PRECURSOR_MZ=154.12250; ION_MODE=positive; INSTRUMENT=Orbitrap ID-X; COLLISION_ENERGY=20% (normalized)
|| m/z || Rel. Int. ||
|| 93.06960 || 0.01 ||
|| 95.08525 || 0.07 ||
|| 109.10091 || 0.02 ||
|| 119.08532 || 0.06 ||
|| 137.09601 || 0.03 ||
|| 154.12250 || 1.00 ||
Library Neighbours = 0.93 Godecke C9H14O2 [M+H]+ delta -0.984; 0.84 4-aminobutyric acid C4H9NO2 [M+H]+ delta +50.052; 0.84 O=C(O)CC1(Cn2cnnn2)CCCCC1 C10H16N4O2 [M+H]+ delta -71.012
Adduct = [M+H-H2O]+
Formula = C9H17NO2
Smiles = NC1CCCCC1CCC(=O)O
